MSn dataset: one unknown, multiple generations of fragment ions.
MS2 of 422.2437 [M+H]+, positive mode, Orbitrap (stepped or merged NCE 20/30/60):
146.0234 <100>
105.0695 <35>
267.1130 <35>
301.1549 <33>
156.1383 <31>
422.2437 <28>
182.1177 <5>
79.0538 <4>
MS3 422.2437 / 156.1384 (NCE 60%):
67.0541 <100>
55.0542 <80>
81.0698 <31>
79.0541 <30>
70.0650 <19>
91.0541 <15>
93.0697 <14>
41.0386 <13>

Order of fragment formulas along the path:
C25H32N3O3+, minus C16H14N2O2 gives C9H18NO+
Provide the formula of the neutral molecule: C25H31N3O3. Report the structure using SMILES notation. O=C(NCCc1ccccc1)c1ccc(NC(=O)N2CCC(C3CCOCC3)C2)cc1.
